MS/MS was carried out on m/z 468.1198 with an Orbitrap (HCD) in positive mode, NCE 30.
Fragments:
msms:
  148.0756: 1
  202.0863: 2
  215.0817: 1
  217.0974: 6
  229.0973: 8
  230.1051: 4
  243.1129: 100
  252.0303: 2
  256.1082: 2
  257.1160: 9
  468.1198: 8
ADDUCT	[M+H]+
FORMULA	C21H20F3N3O4S
SMILES	CCOc1ccc(-c2ccc(=O)n(CCNS(=O)(=O)c3ccccc3C(F)(F)F)n2)cc1
